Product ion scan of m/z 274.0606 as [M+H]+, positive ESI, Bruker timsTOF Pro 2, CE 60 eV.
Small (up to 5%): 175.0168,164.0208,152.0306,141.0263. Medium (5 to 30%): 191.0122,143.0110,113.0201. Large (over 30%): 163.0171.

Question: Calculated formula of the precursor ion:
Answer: C11H8F4N3O+
Question: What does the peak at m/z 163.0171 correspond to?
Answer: C7H3F4+
Question: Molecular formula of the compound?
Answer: C11H7F4N3O
Question: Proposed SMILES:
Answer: O=C(Nc1cn[nH]c1)c1cccc(C(F)(F)F)c1F
